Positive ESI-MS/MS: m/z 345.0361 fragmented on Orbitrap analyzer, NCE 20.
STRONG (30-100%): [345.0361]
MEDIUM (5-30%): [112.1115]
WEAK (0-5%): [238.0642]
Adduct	[M+H]+
Neutral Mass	344.0291
Formula	C14H18BrClN2O
Fragments	112.1115 C7H14N+
Rdbe	6
Smiles	CCN1CCCC1CNC(=O)c1cc(Br)ccc1Cl
